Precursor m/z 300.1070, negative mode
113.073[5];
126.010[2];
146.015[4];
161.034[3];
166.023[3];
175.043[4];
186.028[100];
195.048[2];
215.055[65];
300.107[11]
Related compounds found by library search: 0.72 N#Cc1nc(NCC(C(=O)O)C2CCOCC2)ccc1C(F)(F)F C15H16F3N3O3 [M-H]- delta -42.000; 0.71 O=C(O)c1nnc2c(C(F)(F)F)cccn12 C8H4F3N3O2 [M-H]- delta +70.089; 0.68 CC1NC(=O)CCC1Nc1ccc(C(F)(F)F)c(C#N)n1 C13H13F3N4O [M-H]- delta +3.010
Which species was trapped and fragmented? [M-H]-
What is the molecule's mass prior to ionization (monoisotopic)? 301.1150
Which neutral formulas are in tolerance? C14H20FNO3S (-1.7 ppm), C11H18F3NO5 (+1.9 ppm), C12H14F3N5O (-2.6 ppm); 36 CHNOPSFCl formulas within 10 ppm
Composition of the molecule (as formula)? C12H14F3N5O
Fragment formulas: 215.055 C8H6F3N4-, 186.028 C7H3F3N3-, 113.073 C5H9N2O-
SMILES: c1cc(C(F)(F)F)cn2c(CNC(=O)NC(C)C)nnc12
Which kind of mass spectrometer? Bruker timsTOF Pro 2
Which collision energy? 20 eV
Collision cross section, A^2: 162.6
